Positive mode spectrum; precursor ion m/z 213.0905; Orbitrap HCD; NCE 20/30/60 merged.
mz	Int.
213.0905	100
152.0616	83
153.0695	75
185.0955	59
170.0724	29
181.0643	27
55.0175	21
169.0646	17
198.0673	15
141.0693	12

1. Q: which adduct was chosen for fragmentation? [M+H-H2O]+
2. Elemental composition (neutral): C14H14O3
3. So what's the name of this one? Kawain
4. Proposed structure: COC1=CC(=O)OC(C=Cc2ccccc2)C1
5. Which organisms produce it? Piper methysticum, Piper majusculum and 4 more
